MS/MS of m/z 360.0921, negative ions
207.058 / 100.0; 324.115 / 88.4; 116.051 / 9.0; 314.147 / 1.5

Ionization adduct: [M+Cl]-. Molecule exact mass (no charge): 325.1227. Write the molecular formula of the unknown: C18H16FN3O2. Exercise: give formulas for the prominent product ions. 324.115 C18H15FN3O2-; 207.058 C10H8FN2O2-; 116.051 C8H6N-. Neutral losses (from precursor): ClH (hydrogen chloride) to 324.115. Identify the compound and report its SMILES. Cc1ccc(NC(=O)CNC(=O)c2c[nH]c3ccccc23)cc1F. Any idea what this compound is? N-(3-fluoro-4-methylphenyl)-2-[(1H-indol-3-yl)formamido]acetamide. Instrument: Orbitrap ID-X. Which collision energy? NCE 20%.
